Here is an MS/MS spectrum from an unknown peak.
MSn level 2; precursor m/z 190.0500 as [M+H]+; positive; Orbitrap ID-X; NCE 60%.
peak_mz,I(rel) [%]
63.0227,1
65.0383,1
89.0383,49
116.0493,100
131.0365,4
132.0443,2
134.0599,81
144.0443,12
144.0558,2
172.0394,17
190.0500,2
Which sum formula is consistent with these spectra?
C10H7NO3
Resolved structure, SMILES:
O=C(O)c1ccc2cccnc2c1O
What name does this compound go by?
8-hydroxyquinoline-7-carboxylic acid
